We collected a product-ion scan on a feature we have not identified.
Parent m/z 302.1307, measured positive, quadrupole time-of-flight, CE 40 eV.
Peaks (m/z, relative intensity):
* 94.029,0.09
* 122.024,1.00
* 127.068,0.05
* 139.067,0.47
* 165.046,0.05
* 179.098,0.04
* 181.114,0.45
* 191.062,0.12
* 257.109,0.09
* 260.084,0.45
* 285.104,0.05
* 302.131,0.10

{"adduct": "[M+H]+", "neutral_mass": "301.1227", "precursor_ion": "C16H17FN3O2+", "fragments": "285.104 C16H14FN2O2+; 260.084 C13H11FN3O2+; 191.062 C10H8FN2O+; 181.114 C10H14FN2+; 165.046 C8H6FN2O+; 139.067 C7H8FN2+; 122.024 C6H4NO2+; 94.029 C5H4NO+", "neutral_losses": "H3N (ammonia) to 285.104", "formula": "C16H16FN3O2", "rdbe": "10", "groups": "amide, aniline nitrogen, benzene ring, pyridine, pyrrolidine, aryl fluoride", "name": "N-[3-fluoro-5-(pyrrolidin-1-yl)phenyl]-6-hydroxypyridine-3-carboxamide", "smiles": "O=C(Nc1cc(F)cc(N2CCCC2)c1)c1ccc(O)nc1"}
